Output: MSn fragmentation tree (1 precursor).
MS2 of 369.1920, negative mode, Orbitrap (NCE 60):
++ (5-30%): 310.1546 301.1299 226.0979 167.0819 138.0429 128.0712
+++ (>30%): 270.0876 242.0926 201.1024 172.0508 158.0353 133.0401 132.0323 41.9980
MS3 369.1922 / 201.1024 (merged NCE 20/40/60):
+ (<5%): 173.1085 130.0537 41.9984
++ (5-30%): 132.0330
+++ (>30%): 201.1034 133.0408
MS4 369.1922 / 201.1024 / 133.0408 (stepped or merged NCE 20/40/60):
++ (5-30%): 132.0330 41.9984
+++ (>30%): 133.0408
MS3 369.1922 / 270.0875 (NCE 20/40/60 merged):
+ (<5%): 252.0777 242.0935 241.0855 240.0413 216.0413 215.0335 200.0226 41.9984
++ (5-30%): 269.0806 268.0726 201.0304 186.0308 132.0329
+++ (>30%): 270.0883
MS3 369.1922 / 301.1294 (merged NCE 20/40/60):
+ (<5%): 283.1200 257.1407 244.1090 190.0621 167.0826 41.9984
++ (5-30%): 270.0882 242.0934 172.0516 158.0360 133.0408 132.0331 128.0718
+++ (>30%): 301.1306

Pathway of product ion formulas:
C20H25N4O3-, minus C8H12N2O2 gives C12H13N2O-, minus C5H8 gives C7H5N2O-
C20H25N4O3-, minus C6H13N gives C14H12N3O3-
C20H25N4O3-, minus C5H8 gives C15H17N4O3-
Adduct: [M-H]-
Formula: C20H26N4O3
Smiles: CNC(=O)C1CCCCN1C(=O)c1ccc2c(c1)[nH]c(=O)n2C1CCCC1
